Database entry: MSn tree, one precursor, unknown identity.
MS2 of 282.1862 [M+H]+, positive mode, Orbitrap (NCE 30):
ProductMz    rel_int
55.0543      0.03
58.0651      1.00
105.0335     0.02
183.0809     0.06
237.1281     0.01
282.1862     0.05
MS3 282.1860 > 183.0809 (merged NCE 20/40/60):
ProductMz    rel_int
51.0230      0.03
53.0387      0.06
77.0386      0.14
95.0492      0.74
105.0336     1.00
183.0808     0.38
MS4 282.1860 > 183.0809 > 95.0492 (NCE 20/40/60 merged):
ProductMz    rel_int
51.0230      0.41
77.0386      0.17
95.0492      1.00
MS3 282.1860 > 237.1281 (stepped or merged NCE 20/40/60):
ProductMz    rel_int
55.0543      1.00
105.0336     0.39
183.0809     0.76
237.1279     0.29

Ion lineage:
C19H24NO+ -(C6H13N)-> C13H11O+ -(C7H4)-> C6H7O+
C19H24NO+ -(C2H7N)-> C17H17O+
Q: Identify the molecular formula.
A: C19H23NO
Q: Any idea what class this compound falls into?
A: Diphenylmethanes
Q: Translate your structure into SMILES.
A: CN(C)CC1CCOC1(c1ccccc1)c1ccccc1
Q: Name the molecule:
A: Blarcamesine
